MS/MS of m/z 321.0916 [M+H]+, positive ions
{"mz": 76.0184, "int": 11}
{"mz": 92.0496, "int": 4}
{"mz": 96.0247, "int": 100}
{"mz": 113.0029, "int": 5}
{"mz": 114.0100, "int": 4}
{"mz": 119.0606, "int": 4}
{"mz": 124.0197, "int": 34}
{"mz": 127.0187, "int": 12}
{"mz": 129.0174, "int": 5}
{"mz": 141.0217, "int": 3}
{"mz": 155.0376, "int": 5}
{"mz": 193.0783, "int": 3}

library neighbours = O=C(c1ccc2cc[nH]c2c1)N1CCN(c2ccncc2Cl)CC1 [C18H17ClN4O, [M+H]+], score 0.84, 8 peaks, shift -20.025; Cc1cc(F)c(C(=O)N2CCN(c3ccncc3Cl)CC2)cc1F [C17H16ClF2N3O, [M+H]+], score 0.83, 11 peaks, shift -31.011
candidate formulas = C15H14ClFN4O (+1.0 ppm), C12H14F6O3 (-1.2 ppm), C12H15ClF2N4O2 (-2.6 ppm), C17H14F2O4 (-5.3 ppm); 82 CHNOPSFCl formulas within 10 ppm
formula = C15H14ClFN4O
fragments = 155.0376 C7H8ClN2+; 124.0197 C6H3FNO+; 119.0606 C7H7N2+; 96.0247 C5H3FN+; 76.0184 C5H2N+
groups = amide, pyridine, piperazine, aryl fluoride, aryl chloride
smiles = c1c(F)cncc1C(=O)N1CCN(c2ccncc2Cl)CC1
instrument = Bruker timsTOF Pro 2
collision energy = 60 eV
ccs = 175.7
